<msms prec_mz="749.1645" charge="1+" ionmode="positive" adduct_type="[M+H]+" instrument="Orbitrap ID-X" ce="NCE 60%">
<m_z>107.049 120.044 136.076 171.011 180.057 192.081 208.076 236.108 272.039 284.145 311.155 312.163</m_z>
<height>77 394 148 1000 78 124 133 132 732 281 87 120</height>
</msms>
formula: C37H36N2O9S3
fragments: 272.039 C14H10NO3S+, 171.011 C7H7O3S+
groups: aniline nitrogen; sulfonic acid; benzene ring
name: Brillant blue
smiles: CCN(Cc1cccc(S(=O)(=O)[O-])c1)c1ccc(C(=C2C=CC(=[N+](CC)Cc3cccc(S(=O)(=O)O)c3)C=C2)c2ccccc2S(=O)(=O)O)cc1
